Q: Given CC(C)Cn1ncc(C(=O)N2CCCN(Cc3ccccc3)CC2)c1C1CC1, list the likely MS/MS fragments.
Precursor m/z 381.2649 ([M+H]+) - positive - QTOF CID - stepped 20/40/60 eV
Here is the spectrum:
strong (>30%): 107.0610 [C6H7N2+] 191.1189 [C11H15N2O+] 381.2663 [C23H33N4O+]
medium (5-30%): 80.0498 [C5H6N+] 135.0559 [C7H7N2O+] 163.1238 [C10H15N2+]
Ion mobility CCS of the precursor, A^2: 195.3
